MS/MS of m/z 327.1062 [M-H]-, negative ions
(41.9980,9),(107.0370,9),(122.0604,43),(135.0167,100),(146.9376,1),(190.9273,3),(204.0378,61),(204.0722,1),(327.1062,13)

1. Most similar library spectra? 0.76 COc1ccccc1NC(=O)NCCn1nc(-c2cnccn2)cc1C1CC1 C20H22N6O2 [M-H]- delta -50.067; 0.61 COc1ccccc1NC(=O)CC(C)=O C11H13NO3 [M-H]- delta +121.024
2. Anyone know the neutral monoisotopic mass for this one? 328.1147
3. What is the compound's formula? C14H15F3N4O2
4. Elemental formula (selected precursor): C14H14F3N4O2-
5. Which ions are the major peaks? 41.9980 CNO-
6. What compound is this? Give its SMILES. c1(OC)cccc(NC(=O)NCCn2ccc(C(F)(F)F)n2)c1
7. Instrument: Orbitrap ID-X
8. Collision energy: NCE 15
